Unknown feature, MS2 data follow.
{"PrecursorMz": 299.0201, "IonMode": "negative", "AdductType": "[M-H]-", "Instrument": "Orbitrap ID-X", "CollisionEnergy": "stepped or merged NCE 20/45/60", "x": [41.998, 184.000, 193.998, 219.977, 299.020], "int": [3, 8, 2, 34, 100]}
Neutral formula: C13H8ClF3N2O
Any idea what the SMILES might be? FC(F)(F)c1ccc(Cl)cc1NC(=O)c1ccncc1
State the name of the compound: N-[5-chloro-2-(trifluoromethyl)phenyl]isonicotinamide
